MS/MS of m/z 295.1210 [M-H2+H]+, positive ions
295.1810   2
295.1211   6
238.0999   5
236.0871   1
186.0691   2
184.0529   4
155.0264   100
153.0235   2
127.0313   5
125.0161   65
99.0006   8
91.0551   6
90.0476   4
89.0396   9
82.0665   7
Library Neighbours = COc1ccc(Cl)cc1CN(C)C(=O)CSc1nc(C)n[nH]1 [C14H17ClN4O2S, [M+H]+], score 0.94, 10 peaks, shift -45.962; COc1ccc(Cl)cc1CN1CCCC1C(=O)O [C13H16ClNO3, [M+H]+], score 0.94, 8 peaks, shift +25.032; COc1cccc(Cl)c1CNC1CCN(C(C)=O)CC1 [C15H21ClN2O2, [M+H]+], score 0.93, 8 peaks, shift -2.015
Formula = C15H21ClN2O2
Fragments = 238.0999 C13H17ClNO+; 155.0264 C8H8ClO+; 127.0313 C7H8Cl+; 125.0161 C7H6Cl+; 99.0006 C5H4Cl+; 91.0551 C7H7+; 89.0396 C7H5+; 82.0665 C5H8N+
Diagnostic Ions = 125.0161 = chlorobenzyl; 91.0551 = benzyl/tropylium
Rdbe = 6
Smiles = COc1ccc(Cl)cc1CN(C)C(=O)C1(C)CCNC1
Instrument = Bruker timsTOF Pro 2
Collision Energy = 20/40/60 eV combined
Ccs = 170.4
